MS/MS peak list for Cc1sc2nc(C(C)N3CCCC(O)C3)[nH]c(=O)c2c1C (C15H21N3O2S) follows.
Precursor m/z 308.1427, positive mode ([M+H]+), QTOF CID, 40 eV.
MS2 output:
strong (>30%): 128.108 [C7H14NO+] 207.059 [C10H11N2OS+]
medium (5-30%): 84.081 [C5H10N+] 126.038 154.033 164.053 189.049 [C10H9N2S+] 209.056
weak (<5%): 110.097 [C7H12N+] 181.044 [C8H9N2OS+]
CCS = 172.1
